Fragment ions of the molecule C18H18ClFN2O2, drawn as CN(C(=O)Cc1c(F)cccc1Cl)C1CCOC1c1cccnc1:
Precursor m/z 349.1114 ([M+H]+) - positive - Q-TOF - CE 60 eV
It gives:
77.040 15
79.042 21
80.050 43
103.055 31
118.066 12
120.081 18
121.066 16
130.066 44
131.050 53
133.054 18
143.006 81 C7H5ClF+
148.076 100 C9H10NO+
